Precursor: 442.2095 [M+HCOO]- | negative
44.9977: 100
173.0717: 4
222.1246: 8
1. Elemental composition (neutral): C21H27N5O3
2. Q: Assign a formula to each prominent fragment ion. 222.1246 C11H16N3O2-; 173.0717 C10H9N2O-
3. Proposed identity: 4-cyclopropaneamido-N-[2-(3-phenyl-1,2,4-oxadiazol-5-yl)propyl]piperidine-1-carboxamide
4. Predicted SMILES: CC(CNC(=O)N1CCC(NC(=O)C2CC2)CC1)c1nc(-c2ccccc2)no1
5. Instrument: Orbitrap ID-X
6. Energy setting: NCE 20%
